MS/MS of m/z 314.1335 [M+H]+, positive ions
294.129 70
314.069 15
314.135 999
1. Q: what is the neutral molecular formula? C14H20FN3O2S
2. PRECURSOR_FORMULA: C14H21FN3O2S+
3. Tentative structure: c1(S(=O)(=O)N2CCCC2)ccnc(N2CCCC(F)C2)c1
4. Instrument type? Orbitrap ID-X
5. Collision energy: 20% (normalized)
